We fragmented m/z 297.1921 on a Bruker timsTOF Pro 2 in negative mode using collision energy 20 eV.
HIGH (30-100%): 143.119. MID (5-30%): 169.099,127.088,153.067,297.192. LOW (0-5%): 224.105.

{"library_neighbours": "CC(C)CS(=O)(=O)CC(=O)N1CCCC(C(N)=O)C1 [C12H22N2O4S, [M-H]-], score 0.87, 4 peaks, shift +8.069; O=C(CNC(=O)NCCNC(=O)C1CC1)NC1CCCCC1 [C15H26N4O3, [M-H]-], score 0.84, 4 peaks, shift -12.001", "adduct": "[M-H]-", "formula": "C14H26N4O3", "fragments": "169.099 C8H13N2O2-; 153.067 C7H9N2O2-; 143.119 C7H15N2O-; 127.088 C6H11N2O-", "name": "N-(butan-2-yl)-2-({[2-(cyclopropylformamido)ethyl]carbamoyl}amino)propanamide", "smiles": "C(=O)(NCCNC(=O)NC(C)C(=O)NC(C)CC)C1CC1"}
